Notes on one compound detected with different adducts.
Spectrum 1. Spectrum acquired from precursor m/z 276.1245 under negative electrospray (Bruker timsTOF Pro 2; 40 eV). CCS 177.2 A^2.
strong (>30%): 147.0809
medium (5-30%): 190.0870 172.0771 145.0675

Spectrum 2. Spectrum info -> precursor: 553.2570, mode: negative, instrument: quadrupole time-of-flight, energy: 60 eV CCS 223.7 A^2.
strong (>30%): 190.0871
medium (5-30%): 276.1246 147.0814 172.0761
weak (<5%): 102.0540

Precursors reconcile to 277.1318 from 276.1245 as [M-H]-, 277.1321 from 553.2570 as [2M-H]-.
- Deduce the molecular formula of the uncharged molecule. C15H19NO4
- Assigned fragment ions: from the [M-H]- precursor, 190.0870 C11H12NO2-; 172.0771 C11H10NO-; 147.0809 C10H11O-; 145.0675 C10H9O-
- Annotation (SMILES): Cc1cc2c(cc1C)OC(C(=O)NCC(C)C(=O)O)C2
- Identity: 3-[(5,6-dimethyl-2,3-dihydro-1-benzofuran-2-yl)formamido]-2-methylpropanoic acid
